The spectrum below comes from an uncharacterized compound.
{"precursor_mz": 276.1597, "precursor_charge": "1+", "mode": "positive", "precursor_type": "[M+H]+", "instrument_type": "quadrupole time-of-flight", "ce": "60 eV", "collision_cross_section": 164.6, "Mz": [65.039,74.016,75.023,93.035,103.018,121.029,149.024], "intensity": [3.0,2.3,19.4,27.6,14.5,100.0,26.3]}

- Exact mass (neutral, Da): 275.1521
- Elemental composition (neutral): C16H21NO3
- How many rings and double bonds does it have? 7
- 2D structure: CC(C)C(C)N(C(=O)c1cccc(C(=O)O)c1)C1CC1
